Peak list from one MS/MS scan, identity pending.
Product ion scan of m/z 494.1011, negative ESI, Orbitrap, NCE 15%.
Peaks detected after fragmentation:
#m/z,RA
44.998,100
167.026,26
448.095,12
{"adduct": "[M+HCOO]-", "formula": "C25H20ClNO5", "smiles": "CC(C(=O)c1ccc(Cl)cc1)C1(O)C(=O)N(Cc2ccc3c(c2)OCO3)c2ccccc21"}
